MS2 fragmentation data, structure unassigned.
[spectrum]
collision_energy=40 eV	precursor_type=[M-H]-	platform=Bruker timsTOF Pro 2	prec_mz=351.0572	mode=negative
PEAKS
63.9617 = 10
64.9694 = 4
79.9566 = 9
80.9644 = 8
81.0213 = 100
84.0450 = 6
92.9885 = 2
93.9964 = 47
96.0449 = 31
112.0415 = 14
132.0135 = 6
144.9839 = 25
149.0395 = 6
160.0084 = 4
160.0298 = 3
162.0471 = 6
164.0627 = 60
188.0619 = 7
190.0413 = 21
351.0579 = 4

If [M-H]- is correct, the neutral compound is 351.0572 + 1.0073 = 352.0645 Da.
Mass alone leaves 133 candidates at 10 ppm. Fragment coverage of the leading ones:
C15H17N2O4PS -0.5 ppm, 100%
C14H13FN4O4S +0.9 ppm, 100%
C16H17ClN2O3S -1.0 ppm, 100%
C10H18ClN6O2PS +1.9 ppm, 95%
C11H14F2N4O5S -2.3 ppm, 100%
Fragment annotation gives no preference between C14H13FN4O4S and C15H17N2O4PS; C14H13FN4O4S is the formula (+0.9 ppm, RDBE 10).
Interpretation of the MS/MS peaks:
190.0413 C12H4N3-, loss of C2H8FNO4S
164.0627 C8H7FN3-, loss of C6H5NO4S
162.0471 C8H5FN3-, loss of C6H7NO4S
93.9964 CH4NO2S-, loss of C13H8FN3O2
84.0450 C4H6NO-, loss of C10H6FN3O3S
79.9566 O3S-, loss of C14H12FN4O
63.9617 O2S-, loss of C14H12FN4O2
Interpreted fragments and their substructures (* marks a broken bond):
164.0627 *Nc1nc2cc(F)ccc2n1C
162.0471 *Nc1nc2cc(F)ccc2n1C
93.9964 *S(=O)(=O)NC
Note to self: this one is CNS(=O)(=O)c1ccc(C(=O)Nc2nc3cc(F)ccc3n2C)o1, C14H13FN4O4S.
